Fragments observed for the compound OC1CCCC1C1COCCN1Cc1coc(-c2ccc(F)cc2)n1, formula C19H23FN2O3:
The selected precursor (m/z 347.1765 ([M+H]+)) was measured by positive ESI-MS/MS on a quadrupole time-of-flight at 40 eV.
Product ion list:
big peaks, > 30 %: 121.0456
mid-size peaks, 5–30 %: 148.0560 176.0509
small peaks, ≤ 5 %: 101.0393 123.0243 261.1041
